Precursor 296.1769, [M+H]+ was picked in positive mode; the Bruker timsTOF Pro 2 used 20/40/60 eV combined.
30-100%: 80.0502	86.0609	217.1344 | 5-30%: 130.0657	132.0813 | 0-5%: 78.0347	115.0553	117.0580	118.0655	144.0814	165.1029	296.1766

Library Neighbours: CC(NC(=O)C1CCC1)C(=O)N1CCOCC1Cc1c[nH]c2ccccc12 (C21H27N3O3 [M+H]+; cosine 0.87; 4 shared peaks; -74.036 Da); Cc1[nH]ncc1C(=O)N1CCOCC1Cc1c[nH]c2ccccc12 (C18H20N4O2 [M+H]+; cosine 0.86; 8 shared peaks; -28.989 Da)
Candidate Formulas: C16H26NO2P (-1.7 ppm), C18H21N3O (+3.9 ppm), C14H27ClFNO2 (-6.1 ppm); 14 CHNOPSFCl formulas within 10 ppm
Formula: C18H21N3O
Fragments: 217.1344 C13H17N2O+, 86.0609 C4H8NO+, 80.0502 C5H6N+
Diagnostic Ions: 130.0657 = indolylmethyl (quinolinium)
Smiles: c1ccc2c(CC3COCCN3Cc3cc[nH]c3)c[nH]c2c1
